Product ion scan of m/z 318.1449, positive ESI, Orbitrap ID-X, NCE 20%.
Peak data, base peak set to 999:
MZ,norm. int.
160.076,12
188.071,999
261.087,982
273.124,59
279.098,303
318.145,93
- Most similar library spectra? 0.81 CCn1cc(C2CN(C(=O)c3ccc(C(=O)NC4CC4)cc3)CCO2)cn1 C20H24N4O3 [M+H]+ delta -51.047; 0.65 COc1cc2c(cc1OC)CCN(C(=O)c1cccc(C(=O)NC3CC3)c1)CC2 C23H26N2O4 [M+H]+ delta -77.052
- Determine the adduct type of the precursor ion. [M+H]+
- Anyone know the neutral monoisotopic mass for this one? 317.1376
- what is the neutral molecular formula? C16H19N3O4
- The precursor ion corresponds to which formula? C16H20N3O4+
- Detected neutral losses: CH3NO (formamide (or NH3 + CO)) to 273.124
- Notes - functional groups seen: amide, benzene ring, morpholine
- Translate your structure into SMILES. NC(=O)C1CN(C(=O)c2ccc(C(=O)NC3CC3)cc2)CCO1
